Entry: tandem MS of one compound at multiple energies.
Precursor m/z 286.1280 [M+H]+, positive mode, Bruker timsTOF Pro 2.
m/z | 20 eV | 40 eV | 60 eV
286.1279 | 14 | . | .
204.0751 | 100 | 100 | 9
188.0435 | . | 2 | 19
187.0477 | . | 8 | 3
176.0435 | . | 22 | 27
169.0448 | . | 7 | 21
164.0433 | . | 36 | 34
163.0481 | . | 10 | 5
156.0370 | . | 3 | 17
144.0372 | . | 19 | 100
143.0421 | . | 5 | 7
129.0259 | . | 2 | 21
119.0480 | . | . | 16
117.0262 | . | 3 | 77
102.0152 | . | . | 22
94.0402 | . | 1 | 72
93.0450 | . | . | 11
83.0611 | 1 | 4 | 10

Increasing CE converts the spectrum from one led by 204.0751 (C8H9F3N3+) to one led by 144.0372 (C5H4F2N3+).
Annotate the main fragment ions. 204.0751 C8H9F3N3+, 188.0435 C7H5F3N3+, 176.0435 C6H5F3N3+, 164.0433 C5H5F3N3+, 156.0370 C6H4F2N3+, 144.0372 C5H4F2N3+, 129.0259 C5H3F2N2+, 119.0480 C6H5N3+
Assigned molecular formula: C12H14F3N5
Q: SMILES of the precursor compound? Cc1cnn(CC(C)Nc2nccc(C(F)(F)F)n2)c1
